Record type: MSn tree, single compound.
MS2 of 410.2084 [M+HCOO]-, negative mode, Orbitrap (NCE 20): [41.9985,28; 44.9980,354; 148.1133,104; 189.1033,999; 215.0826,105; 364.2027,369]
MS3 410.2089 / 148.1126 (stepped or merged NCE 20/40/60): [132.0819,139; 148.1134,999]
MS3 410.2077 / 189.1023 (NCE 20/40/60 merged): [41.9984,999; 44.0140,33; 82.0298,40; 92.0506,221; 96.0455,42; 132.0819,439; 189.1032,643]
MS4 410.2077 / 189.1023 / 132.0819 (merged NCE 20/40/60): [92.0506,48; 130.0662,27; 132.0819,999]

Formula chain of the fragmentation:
C23H28N3O4-, minus C13H14N2O4 gives C10H14N-
C23H28N3O4-, minus C12H15NO3 gives C11H13N2O-, minus C2H3NO gives C9H10N-
Assigned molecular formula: C22H27N3O2. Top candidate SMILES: CC(C)(C)c1ccc(NC(=O)NCC2CC(=O)N(c3ccccc3)C2)cc1.
